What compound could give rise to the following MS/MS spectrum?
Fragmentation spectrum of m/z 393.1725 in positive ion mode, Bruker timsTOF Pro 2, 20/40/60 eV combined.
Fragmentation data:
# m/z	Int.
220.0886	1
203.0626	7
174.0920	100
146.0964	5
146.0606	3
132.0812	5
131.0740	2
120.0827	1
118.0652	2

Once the [M+H]+ adduct is accounted for, M = 393.1725 - 1.0073 = 392.1652 Da.
118 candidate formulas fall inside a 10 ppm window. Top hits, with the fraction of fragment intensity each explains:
C23H25N2O2P -0.4 ppm, 100%
C15H21FN10S -0.8 ppm, 100%
C22H21FN4O2 +0.9 ppm, 100%
Tie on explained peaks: C22H21FN4O2 vs C23H25N2O2P. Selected C22H21FN4O2 at +0.9 ppm, RDBE 14.
The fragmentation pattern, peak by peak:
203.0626 C11H8FN2O+, loss of C11H14N2O
146.0964 C10H12N+, loss of C12H10FN3O2
132.0812 C9H10N+, loss of C13H12FN3O2
Fragment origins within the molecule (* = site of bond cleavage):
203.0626 *C(=O)c1ccn(-c2ccc(F)cc2C)n1
These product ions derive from Fc1ccc(-n2ccc(C(=O)NC(C)c3ccc4c(c3)CCC(=O)N4)n2)c(C)c1, molecular formula C22H21FN4O2.
